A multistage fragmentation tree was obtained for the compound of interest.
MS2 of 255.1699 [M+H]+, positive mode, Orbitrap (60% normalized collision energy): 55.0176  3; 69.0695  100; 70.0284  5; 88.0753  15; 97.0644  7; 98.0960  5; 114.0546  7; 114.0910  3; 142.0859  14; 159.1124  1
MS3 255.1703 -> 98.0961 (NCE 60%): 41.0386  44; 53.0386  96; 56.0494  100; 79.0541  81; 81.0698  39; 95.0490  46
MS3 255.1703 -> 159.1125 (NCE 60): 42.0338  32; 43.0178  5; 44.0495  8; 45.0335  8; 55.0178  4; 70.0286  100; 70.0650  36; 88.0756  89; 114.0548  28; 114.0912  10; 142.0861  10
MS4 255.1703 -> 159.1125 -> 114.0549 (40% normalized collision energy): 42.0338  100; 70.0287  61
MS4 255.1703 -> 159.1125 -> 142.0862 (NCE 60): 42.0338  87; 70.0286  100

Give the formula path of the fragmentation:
C13H23N2O3+ -(C7H11NO3)-> C6H12N+
C13H23N2O3+ -(C6H8O)-> C7H15N2O2+ -(C2H7N)-> C5H8NO2+
C13H23N2O3+ -(C6H8O)-> C7H15N2O2+ -(H3N)-> C7H12NO2+
- Top-ranked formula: C13H22N2O3
- Deduced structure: O=C(NCCC(=O)N1CCOCC1)C1CCCC1
